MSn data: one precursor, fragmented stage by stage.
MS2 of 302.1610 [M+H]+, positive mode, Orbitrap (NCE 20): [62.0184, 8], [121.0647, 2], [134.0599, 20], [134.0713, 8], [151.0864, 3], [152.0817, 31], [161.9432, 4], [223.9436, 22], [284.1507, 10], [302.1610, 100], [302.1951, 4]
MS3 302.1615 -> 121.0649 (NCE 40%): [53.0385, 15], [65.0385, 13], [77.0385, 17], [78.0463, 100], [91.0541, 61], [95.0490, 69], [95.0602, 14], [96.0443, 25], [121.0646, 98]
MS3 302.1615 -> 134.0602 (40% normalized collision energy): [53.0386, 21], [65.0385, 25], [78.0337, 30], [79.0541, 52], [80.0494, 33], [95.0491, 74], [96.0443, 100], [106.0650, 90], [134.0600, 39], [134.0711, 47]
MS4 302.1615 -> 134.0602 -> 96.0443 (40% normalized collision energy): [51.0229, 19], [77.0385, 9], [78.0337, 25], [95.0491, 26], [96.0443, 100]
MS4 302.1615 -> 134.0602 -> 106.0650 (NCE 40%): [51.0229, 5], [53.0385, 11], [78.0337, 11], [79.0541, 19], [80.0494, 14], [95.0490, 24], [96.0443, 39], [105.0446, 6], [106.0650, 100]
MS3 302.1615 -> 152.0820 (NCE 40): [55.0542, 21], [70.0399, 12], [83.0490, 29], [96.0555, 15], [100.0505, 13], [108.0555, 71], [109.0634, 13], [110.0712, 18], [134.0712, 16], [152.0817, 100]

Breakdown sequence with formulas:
C15H20N5O2+ -(C7H12N4O)-> C8H8NO+ -(C3H2)-> C5H6NO+
C15H20N5O2+ -(C7H12N4O)-> C8H8NO+ -(CO)-> C7H8N+
C15H20N5O2+ -(C8H10N2O)-> C7H10N3O+
Proposed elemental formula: C15H19N5O2. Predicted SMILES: CCc1cnccc1C(=O)NCC1CCC(c2ncn[nH]2)O1.
